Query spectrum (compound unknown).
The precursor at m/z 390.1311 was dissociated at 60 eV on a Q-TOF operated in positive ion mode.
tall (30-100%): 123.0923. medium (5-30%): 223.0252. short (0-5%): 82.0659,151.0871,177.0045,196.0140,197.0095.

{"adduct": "[M+H]+", "formula": "C16H19ClF3N5O", "smiles": "Cc1nn(C)c(C)c1CC(=O)NCCNc1ncc(C(F)(F)F)cc1Cl"}
